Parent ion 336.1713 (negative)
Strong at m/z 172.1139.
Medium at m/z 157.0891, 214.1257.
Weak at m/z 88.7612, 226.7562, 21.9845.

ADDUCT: [M-H]-
NEUTRAL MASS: 337.1790
CANDIDATE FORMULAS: C12H27N5O4S (+0.6 ppm), C20H23N3O2 (-1.3 ppm), C11H25FN7O2P (-1.7 ppm); 28 CHNOPSFCl formulas within 10 ppm
FORMULA: C20H23N3O2
FRAGMENTS: 214.1257 C14H16NO-, 172.1139 C12H14N-, 157.0891 C11H11N-
SMILES: CC(C)(C)c1ccc2[nH]c(C(=O)NC(CO)c3cccnc3)cc2c1
INSTRUMENT: Bruker timsTOF Pro 2
COLLISION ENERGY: 40 eV
CCS: 202.4
